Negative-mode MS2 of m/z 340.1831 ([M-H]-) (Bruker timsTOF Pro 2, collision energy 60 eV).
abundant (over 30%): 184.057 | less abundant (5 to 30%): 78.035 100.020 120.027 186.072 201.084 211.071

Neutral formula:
C20H24FN3O
RDBE:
10
2D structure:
CC1CCN(CC(=O)NC(c2ccncc2)c2ccc(F)cc2)CC1
